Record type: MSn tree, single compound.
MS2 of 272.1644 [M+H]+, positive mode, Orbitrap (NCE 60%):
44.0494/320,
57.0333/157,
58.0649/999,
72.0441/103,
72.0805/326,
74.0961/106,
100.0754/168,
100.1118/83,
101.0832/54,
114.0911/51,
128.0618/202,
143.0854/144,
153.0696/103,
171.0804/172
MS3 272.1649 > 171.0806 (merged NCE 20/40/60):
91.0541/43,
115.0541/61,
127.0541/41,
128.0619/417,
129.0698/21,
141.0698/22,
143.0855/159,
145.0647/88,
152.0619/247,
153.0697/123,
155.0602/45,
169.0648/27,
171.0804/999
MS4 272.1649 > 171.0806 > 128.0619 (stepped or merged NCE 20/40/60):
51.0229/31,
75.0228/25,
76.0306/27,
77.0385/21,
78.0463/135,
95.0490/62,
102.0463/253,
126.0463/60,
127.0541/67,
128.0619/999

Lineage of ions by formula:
C17H22NO2+ -(C5H11NO)-> C12H11O+ -(C2H3O)-> C10H8+
So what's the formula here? C17H21NO2. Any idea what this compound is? Napropamide. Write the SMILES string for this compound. O(c1cccc2ccccc12)C(C)C(=O)N(CC)CC.
